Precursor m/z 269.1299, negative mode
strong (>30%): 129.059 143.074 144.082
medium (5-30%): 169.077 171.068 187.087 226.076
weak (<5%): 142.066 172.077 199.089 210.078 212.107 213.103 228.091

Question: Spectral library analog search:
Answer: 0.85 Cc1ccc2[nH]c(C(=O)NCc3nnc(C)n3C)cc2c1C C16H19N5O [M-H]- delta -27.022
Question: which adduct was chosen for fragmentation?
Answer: [M-H]-
Question: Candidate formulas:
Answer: C16H18N2O2 (+1.3 ppm), C10H24Cl2N4 (-2.3 ppm), C13H22ClF3 (+3.6 ppm), C8H22N4O4S (+3.7 ppm), C11H19ClN6 (+4.5 ppm); 20 CHNOPSFCl formulas within 10 ppm
Question: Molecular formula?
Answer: C16H18N2O2
Question: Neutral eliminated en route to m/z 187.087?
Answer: C5H6O
Question: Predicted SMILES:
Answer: CCc1cccc2[nH]c(C(=O)NC34COCC3C4)cc12
Question: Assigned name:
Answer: rac-4-ethyl-N-[(1R,5R)-3-oxabicyclo[3.1.0]hexan-1-yl]-1H-indole-2-carboxamide
Question: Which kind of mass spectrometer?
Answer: Bruker timsTOF Pro 2
Question: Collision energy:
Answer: 40 eV
Question: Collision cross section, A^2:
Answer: 170.9
